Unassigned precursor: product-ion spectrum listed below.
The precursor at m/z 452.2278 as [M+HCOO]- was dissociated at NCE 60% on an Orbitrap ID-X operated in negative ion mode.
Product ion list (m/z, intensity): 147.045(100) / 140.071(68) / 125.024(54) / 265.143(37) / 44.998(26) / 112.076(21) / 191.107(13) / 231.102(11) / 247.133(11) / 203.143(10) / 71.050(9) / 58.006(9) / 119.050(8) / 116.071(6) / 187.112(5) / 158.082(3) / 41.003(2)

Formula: C22H33NO6
Class: Organoheterocyclic compounds > Naphthofurans
Name: Berkedrimane B
Smiles: CC(=O)NC(C(=O)OC1CCC(C)(C)C2CC=C3C(=O)OCC3(O)C12C)C(C)C
